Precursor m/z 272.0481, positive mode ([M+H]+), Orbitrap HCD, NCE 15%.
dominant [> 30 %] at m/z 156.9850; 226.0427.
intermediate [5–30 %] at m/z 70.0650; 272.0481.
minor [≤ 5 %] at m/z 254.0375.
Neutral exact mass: 271.0411
Looking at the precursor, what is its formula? C12H12ClFNO3+
Assign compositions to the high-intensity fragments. 226.0427 C11H10ClFNO+; 156.9850 C7H3ClFO+; 70.0650 C4H8N+
How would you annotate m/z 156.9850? C7H3ClFO+
Name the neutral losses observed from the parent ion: CH2O2 (formic acid (or H2O + CO)) to 226.0427
Key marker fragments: 70.0650 = pyrrolinium (proline/pyrrolidine immonium)
Which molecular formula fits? C12H11ClFNO3
Rings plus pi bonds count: 7
Notes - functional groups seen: carboxylic acid; amide; benzene ring; pyrrolidine; aryl fluoride; aryl chloride
Structural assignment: O=C(O)C1CCCN1C(=O)c1cccc(F)c1Cl
Structure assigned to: (2R)-1-(2-chloro-3-fluorobenzoyl)pyrrolidine-2-carboxylic acid
